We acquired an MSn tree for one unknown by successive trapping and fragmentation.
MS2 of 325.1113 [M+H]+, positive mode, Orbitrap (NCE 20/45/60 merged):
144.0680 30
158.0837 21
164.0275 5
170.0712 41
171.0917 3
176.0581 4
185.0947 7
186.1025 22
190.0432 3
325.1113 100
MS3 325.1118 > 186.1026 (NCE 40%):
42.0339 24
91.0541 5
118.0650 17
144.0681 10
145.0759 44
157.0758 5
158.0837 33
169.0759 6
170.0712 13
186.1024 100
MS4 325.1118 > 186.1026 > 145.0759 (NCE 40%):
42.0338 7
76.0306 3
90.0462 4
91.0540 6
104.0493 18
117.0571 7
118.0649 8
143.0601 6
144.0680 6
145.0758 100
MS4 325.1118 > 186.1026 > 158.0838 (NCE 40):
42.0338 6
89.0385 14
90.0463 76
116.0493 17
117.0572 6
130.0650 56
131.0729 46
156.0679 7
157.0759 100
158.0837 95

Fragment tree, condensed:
C17H17N4OS+ -(C6H5NOS)-> C11H12N3+ -(C2H3N)-> C9H9N2+
C17H17N4OS+ -(C6H5NOS)-> C11H12N3+ -(CH2N)-> C10H10N2+
{"formula": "C17H16N4OS", "smiles": "CC(=NNC(=O)Cc1cccs1)c1ccc(-n2ccnc2)cc1"}
